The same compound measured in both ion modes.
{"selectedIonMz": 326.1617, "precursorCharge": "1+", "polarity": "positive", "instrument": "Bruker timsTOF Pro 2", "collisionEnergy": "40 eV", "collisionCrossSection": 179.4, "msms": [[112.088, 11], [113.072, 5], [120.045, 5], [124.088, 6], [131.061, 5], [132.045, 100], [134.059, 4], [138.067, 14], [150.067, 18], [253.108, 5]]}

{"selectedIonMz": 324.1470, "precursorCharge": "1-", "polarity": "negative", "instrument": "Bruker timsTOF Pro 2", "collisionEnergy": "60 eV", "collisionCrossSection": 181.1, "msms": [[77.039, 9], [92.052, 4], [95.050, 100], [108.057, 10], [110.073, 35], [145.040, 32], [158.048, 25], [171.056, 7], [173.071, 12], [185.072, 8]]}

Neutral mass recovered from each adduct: 325.1544 from 326.1617 as [M+H]+, 325.1543 from 324.1470 as [M-H]-.
- Elemental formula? C17H19N5O2
- Assign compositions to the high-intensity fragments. from the [M-H]- precursor, 173.071 C10H9N2O-, 145.040 C8H5N2O-, 110.073 C5H8N3-, 108.057 C5H6N3-, 77.039 C6H5-
- Structure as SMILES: O=C(NCC#C)c1ccccc1NCC(=O)Nc1cc(C)nn1C
